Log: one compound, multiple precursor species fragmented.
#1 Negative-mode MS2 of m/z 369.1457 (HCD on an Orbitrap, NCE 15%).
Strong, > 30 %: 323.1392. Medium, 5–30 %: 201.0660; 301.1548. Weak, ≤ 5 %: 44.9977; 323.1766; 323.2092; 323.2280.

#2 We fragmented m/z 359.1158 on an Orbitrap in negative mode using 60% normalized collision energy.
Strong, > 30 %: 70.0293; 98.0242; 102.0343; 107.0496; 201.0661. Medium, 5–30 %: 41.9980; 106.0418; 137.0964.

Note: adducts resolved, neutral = 324.1475 from 369.1457 as [M+HCOO]-, 324.1464 from 359.1158 as [M+Cl]-.
FORMULA: C19H20N2O3
FRAGMENTS: from the [M+HCOO]- precursor, 323.1392 C19H19N2O3-; 201.0660 C11H9N2O2-
SMILES: c1cc(OC)ccc1CC(C)(O)CNC(=O)c1cccc(C#N)c1
